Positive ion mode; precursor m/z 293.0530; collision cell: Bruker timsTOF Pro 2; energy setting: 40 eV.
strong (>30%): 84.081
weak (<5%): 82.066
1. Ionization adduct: [M+H]+
2. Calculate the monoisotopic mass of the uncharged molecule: 292.0449
3. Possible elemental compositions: C6H11F3N4O4S (+1.4 ppm), C11H14ClFN2O2S (+3.0 ppm), C6H12ClF3N6S (-9.4 ppm); 68 CHNOPSFCl formulas within 10 ppm
4. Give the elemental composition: C11H14ClFN2O2S
5. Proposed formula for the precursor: C11H15ClFN2O2S+
6. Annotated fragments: 84.081 C5H10N+; 82.066 C5H8N+
7. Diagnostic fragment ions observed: 84.081 = tetrahydropyridinium (piperidine type)
8. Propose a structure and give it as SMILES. O=S(=O)(NC1CCCNC1)c1cc(F)ccc1Cl
